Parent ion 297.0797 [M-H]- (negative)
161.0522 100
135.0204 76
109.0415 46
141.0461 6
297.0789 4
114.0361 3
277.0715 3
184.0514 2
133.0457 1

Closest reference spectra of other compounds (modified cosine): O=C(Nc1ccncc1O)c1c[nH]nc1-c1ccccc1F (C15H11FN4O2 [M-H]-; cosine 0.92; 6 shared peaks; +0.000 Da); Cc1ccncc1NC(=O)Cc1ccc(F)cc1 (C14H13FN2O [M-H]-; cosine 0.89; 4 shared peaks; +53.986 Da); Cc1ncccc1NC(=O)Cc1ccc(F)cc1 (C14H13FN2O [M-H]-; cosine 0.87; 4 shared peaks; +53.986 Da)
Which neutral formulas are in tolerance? C12H20F2O2S2 (-1.0 ppm), C15H11FN4O2 (+1.3 ppm), C10H20ClN2O4P (+6.9 ppm), C10H17F2N2O4P (-8.1 ppm); 43 CHNOPSFCl formulas within 10 ppm
What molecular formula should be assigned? C15H11FN4O2
Formula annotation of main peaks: 161.0522 C9H6FN2-, 141.0461 C9H5N2-, 135.0204 C6H3N2O2-
Structure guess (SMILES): O=C(Nc1ncccc1O)c1c[nH]nc1-c1ccccc1F
Common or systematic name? 3-(2-fluorophenyl)-N-(3-hydroxypyridin-2-yl)-1H-pyrazole-4-carboxamide
Which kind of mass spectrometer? Bruker timsTOF Pro 2
Which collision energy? 20/40/60 eV combined
CCS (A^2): 165.8
